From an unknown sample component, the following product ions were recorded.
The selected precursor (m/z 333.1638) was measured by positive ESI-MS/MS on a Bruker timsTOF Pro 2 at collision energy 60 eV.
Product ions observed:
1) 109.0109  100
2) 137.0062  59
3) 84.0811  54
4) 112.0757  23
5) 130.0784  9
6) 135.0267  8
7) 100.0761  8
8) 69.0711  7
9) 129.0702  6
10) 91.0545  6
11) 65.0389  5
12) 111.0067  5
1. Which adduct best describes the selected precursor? [M+H]+
2. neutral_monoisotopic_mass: 332.1558
3. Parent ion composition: C18H25N2O2S+
4. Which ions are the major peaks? 137.0062 C7H5OS+; 109.0109 C6H5S+; 84.0811 C5H10N+
5. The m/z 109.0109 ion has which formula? C6H5S+
6. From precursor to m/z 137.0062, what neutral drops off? C11H20N2O
7. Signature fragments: 84.0811 = tetrahydropyridinium (piperidine type), 69.0711 = prenyl cation
8. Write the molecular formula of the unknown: C18H24N2O2S
9. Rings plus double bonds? 8
10. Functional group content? amide, thioether, benzene ring, piperidine, prenyl
11. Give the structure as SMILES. CC(C)=CCSc1ccccc1C(=O)N1CCCC(C(N)=O)C1
